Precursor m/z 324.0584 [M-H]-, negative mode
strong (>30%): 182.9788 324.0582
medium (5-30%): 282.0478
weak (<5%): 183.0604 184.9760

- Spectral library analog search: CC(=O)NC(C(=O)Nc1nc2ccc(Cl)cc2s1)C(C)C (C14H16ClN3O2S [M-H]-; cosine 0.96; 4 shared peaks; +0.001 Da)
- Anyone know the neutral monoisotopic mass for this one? 325.0652
- Best-fit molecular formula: C14H16ClN3O2S
- Elemental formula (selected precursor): C14H15ClN3O2S-
- What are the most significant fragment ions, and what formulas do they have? 282.0478 C12H13ClN3OS-, 182.9788 C7H4ClN2S-
- What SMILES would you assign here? c12cc(Cl)ccc1sc(NC(=O)C(NC(C)=O)C(C)C)n2
- Which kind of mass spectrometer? Bruker timsTOF Pro 2
- Energy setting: 20 eV
- CCS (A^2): 177.5
